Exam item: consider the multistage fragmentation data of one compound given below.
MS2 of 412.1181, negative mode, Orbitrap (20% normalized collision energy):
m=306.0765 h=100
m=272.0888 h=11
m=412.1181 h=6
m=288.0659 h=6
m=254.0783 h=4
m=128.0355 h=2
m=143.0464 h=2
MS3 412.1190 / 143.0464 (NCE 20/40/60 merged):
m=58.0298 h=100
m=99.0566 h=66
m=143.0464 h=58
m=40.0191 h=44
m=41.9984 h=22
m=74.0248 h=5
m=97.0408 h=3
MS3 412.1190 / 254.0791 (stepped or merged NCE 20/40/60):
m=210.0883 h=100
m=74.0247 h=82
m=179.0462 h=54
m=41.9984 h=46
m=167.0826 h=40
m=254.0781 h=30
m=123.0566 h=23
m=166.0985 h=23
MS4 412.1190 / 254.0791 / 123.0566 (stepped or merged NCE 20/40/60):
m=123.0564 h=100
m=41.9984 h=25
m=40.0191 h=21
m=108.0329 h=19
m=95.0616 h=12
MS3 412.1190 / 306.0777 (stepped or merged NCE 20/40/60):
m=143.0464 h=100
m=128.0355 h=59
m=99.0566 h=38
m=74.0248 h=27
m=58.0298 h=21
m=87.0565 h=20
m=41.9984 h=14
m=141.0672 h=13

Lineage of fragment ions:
C17H22N3O7S-, minus C12H15NO4S gives C5H7N2O3-
C17H22N3O7S-, minus C7H10O2S gives C10H12N3O5-, minus C4H5NO4 gives C6H7N2O-
C17H22N3O7S-, minus C7H6O gives C10H16N3O6S-
What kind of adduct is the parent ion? [M-H]-
Top-ranked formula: C17H23N3O7S
So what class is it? Carboxylic acids and derivatives
Structure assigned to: S-(4-Hydroxybenzyl)glutathione
Best-matching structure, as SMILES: NC(CCC(=O)NC(CSCc1ccc(O)cc1)C(=O)NCC(=O)O)C(=O)O
